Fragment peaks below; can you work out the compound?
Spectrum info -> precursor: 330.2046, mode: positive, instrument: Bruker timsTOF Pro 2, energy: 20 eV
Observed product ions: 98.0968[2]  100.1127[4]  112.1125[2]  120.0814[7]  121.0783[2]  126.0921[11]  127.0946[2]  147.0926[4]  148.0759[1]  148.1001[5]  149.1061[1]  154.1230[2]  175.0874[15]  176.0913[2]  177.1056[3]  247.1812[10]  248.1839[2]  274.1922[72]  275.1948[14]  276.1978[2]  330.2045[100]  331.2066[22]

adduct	[M+H]+
formula	C16H23N7O
smiles	O=C(C1CCCN(c2ccc3nnnn3n2)C1)N1CCCCCC1
